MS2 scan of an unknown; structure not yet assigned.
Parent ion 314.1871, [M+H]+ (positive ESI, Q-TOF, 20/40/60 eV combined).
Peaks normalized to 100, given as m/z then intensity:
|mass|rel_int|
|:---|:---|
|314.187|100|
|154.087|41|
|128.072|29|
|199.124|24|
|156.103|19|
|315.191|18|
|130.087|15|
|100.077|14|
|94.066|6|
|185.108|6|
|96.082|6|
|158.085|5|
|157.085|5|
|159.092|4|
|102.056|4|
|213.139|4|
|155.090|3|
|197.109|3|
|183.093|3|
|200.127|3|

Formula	C18H23N3O2
Groups	ester, methoxy, tertiary amine, aniline nitrogen, benzene ring, pyridine, piperidine
Smiles	COC(=O)CN1CCC(Nc2ccc(C)c3ncccc23)CC1
